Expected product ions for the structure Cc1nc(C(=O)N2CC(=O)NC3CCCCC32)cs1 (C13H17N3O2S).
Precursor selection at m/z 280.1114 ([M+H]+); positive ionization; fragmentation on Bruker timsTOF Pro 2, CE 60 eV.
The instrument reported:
126.001 100
98.006 44
84.975 16
81.070 7
79.055 6
CCS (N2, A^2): 164.0
